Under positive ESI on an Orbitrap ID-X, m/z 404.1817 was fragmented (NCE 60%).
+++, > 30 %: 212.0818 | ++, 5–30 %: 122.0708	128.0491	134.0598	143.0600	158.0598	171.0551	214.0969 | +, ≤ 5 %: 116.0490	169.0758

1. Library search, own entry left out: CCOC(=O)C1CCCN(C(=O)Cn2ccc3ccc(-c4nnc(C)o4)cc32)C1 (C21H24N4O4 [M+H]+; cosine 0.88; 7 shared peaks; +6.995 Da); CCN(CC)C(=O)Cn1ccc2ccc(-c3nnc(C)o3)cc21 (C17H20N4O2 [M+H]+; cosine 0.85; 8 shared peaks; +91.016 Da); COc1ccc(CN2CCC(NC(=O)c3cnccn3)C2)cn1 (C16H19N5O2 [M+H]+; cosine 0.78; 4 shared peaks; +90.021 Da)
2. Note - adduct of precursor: [M+H]+
3. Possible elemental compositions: C13H31ClN5O5P (-1.8 ppm), C21H21N7O2 (-3.1 ppm), C15H25F4N3O5 (+3.4 ppm); 49 CHNOPSFCl formulas within 5 ppm
4. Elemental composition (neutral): C21H21N7O2
5. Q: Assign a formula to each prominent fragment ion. 214.0969 C12H12N3O+; 212.0818 C12H10N3O+; 171.0551 C10H7N2O+; 158.0598 C10H8NO+; 143.0600 C9H7N2+; 128.0491 C9H6N+; 122.0708 C6H8N3+
6. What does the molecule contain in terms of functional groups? amide, benzene ring, indole, piperazine, pyrimidine
7. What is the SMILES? Cc1nnc(-c2ccc3ccn(CC(=O)N4CCN(c5ncccn5)CC4)c3c2)o1
8. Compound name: 2-[6-(5-METHYL-1,3,4-OXADIAZOL-2-YL)-1H-INDOL-1-YL]-1-[4-(PYRIMIDIN-2-YL)PIPERAZIN-1-YL]ETHAN-1-ONE
